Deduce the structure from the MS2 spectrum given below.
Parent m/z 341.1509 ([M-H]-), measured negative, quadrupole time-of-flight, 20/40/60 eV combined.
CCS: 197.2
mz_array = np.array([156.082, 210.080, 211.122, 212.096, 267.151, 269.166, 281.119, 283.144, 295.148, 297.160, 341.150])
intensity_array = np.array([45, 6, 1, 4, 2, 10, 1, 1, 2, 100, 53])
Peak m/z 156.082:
C11H10N-
What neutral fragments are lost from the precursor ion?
CO2 (carbon dioxide) to 297.160
Neutral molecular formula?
C19H22N2O4
Name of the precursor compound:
2-[1-(2,6-dimethylquinolin-3-yl)-N-(oxan-4-yl)formamido]acetic acid
Proposed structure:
Cc1ccc2nc(C)c(C(=O)N(CC(=O)O)C3CCOCC3)cc2c1
